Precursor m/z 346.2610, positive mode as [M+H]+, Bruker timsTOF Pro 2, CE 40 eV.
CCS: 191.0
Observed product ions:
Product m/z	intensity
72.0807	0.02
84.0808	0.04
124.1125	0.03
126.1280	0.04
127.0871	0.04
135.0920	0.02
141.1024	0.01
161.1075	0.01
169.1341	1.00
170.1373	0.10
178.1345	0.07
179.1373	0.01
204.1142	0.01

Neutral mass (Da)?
345.2529
Which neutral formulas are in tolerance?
C16H32FN5O2 (-0.8 ppm), C19H31N5O (+2.5 ppm), C18H36ClN3O (-2.8 ppm), C19H39NS2 (+3.9 ppm), C16H35N5OS (-7.3 ppm); 8 CHNOPSFCl formulas within 10 ppm
Molecular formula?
C19H31N5O
Q: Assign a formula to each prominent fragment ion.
178.1345 C10H16N3+; 169.1341 C9H17N2O+; 127.0871 C6H11N2O+; 126.1280 C8H16N+; 84.0808 C5H10N+
Which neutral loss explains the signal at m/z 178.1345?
C9H16N2O
Annotated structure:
CC(CNC(=O)N1CCN(Cc2ccccn2)CC1)CN1CCCC1
